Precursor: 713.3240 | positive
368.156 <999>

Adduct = [2M+Na]+
Neutral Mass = 345.1664
Formula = C16H22F3N3O2
Instrument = Bruker timsTOF Pro 2
Collision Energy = 40 eV
Ccs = 250.2
